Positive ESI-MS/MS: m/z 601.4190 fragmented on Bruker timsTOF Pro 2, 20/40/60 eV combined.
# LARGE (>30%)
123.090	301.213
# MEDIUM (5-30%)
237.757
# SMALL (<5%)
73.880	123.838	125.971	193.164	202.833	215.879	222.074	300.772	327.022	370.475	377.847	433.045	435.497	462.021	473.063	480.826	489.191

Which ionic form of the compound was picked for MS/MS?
[2M+H]+
Formula:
C16H24N6
MS2 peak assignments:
301.213 C16H25N6+, 123.090 C7H11N2+
What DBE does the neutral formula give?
8
What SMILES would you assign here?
Cc1nn(C)c(C)c1CNC1CCCN(c2cccnn2)C1
